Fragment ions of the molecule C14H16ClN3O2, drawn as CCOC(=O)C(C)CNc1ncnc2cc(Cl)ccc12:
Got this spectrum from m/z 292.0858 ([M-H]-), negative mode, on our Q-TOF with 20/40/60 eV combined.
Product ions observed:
142.0411=2 (C8H4N3-),151.0068=10,178.0176=100 (C8H5ClN3-),246.0434=12 (C12H9ClN3O-)
